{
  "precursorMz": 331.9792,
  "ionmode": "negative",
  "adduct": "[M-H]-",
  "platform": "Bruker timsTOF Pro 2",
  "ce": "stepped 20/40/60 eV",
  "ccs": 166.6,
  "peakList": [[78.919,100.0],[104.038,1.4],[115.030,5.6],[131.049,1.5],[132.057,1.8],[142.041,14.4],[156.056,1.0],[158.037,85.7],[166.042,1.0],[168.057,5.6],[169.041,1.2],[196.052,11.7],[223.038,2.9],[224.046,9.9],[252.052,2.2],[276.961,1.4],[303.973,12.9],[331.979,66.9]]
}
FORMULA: C12H8BrN5O2
RDBE: 11
GROUPS: amide, benzene ring, furan, aryl bromide
SMILES: c1cc(NC(=O)c2ccc(Br)o2)cc(-n2cnnn2)c1
